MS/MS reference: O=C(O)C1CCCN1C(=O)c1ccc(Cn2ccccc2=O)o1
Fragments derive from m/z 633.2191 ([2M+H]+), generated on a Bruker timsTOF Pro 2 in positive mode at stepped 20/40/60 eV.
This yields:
96.045 : 7% C5H6NO+; 149.108 : 100%; 178.087 : 5% C10H12NO2+; 222.077 : 19% C11H12NO4+; 317.114 : 15% C16H17N2O5+
CCS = 233.1
